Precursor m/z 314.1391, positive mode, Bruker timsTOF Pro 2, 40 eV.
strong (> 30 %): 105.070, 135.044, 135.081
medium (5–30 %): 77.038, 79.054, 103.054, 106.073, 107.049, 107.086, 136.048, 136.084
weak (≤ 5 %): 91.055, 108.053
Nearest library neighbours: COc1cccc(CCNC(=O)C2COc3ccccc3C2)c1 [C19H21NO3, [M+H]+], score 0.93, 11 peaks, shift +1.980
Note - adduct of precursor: [M+H]+
What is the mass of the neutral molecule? 313.1314
Which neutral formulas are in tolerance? C18H19NO4 (+1.3 ppm), C10H24ClN5O2S (-6.7 ppm), C18H20ClN3 (-8.8 ppm), C16H18F3NO2 (+9.1 ppm); 37 CHNOPSFCl formulas within 10 ppm
Which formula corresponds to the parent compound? C18H19NO4
Report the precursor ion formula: C18H20NO4+
Which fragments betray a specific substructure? 91.055 = benzyl/tropylium; 77.038 = phenyl
Can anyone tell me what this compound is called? 4-{[2-(2-methoxy-5-methylphenyl)acetamido]methyl}benzoic acid
Propose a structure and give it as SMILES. COc1ccc(C)cc1CC(=O)NCc1ccc(C(=O)O)cc1
